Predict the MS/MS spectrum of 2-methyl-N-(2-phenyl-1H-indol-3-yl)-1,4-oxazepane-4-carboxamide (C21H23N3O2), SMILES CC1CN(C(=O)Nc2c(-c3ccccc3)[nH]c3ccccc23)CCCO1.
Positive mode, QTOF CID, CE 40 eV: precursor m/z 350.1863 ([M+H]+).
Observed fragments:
tall [over 30%]:
72.081 [C4H10N+]; 116.107 [C6H14NO+]
medium [5 to 30%]:
84.045 [C4H6NO+]; 98.097 [C6H12N+]; 114.092 [C6H12NO+]; 207.092 [C14H11N2+]; 217.076 [C15H9N2+]; 235.087 [C15H11N2O+]
short [up to 5%]:
70.066 [C4H8N+]; 86.061 [C4H8NO+]; 88.077 [C4H10NO+]; 142.087 [C7H12NO2+]; 193.089 [C14H11N+]; 206.084 [C14H10N2+]
